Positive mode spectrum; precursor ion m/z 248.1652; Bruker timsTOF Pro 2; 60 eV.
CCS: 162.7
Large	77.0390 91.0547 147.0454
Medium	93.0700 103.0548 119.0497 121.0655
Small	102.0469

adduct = [M+H]+
formula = C15H21NO2
smiles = CCC(CC)CNC(=O)c1ccc2c(c1)CCO2
